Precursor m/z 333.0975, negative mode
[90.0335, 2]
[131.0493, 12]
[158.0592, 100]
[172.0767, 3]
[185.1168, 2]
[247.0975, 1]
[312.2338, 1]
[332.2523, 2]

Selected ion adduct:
[M-H]-
What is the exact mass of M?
334.1041
Molecular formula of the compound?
C16H13F3N4O
Structural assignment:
FC(F)(F)Oc1cccc(CNc2cccc(-c3nnc[nH]3)c2)c1
Any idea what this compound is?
3-(4H-1,2,4-triazol-3-yl)-N-{[3-(trifluoromethoxy)phenyl]methyl}aniline
Instrument:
Bruker timsTOF Pro 2
Collision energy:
40 eV
Collision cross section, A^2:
185.6
